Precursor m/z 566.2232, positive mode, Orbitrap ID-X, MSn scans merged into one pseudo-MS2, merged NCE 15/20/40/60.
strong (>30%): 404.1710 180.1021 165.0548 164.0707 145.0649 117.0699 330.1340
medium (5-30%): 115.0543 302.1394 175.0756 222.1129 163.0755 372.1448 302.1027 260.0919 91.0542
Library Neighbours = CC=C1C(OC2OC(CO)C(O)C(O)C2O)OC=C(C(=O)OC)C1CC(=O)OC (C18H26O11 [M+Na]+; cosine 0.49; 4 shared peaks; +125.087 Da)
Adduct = [M+H]+
Neutral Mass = 565.2159
Candidate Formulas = C27H35NO12 (0.0 ppm), C21H36N5O11P (+1.8 ppm), C19H38F2N5O8PS (+2.2 ppm), C25H39F3N3O2PS2 (-2.5 ppm); 239 CHNOPSFCl formulas within 5 ppm
Formula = C27H35NO12
Fragments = 404.1710 C21H26NO7+; 180.1021 C10H14NO2+; 165.0548 C9H9O3+
Neutral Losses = C6H10O5 (an anhydrohexose) to 404.1710
Class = Lipids and lipid-like molecules > Prenol lipids > Terpene glycosides
Np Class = Alkaloids > Tyrosine alkaloids > Terpenoid tetrahydroisoquinoline alkaloids
Smiles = C=CC1C(OC2OC(CO)C(O)C(O)C2O)OC=C(C(=O)OC)C1CC1c2cc(O)c(O)cc2CCN1C(C)=O
Name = Ipecoside
Main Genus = Carapichea
